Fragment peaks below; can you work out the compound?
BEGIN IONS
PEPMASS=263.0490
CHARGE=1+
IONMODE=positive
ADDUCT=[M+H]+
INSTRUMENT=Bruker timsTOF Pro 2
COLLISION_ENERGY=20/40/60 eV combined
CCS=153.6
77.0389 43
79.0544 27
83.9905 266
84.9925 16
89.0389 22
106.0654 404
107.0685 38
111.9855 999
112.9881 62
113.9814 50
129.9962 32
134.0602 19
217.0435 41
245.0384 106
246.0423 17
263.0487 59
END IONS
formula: C12H10N2O3S
smiles: O=C(O)Cc1ccc(NC(=O)c2cscn2)cc1
